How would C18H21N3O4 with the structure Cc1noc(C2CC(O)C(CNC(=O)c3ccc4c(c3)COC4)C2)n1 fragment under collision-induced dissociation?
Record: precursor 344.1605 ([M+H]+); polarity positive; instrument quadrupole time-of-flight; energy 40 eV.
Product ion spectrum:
Strong, >30% at m/z 91.0545 [C7H7+]; 119.0497 [C8H7O+]; 147.0446 [C9H7O2+].
Medium, 5-30% at m/z 163.0868 [C9H11N2O+].
Weak, <5% at m/z 79.0550 [C6H7+].
